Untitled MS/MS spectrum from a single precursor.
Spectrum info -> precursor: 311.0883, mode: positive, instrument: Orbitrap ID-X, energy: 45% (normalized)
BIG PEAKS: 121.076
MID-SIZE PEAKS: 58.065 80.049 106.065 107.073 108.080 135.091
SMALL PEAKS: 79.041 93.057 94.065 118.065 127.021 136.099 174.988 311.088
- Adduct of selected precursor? [M+H]+
- Which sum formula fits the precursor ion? C14H19N2O2S2+
- Key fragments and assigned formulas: 121.076 C7H9N2+; 108.080 C7H10N+; 107.073 C7H9N+; 106.065 C7H8N+; 58.065 C3H8N+
- What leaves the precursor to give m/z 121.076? C7H10O2S2
- Empirical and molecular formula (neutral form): C14H18N2O2S2
- What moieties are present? sulfonamide; pyridine; thiophene
- What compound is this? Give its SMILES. Cc1cc(S(=O)(=O)N(C)C(C)c2cccnc2)sc1C
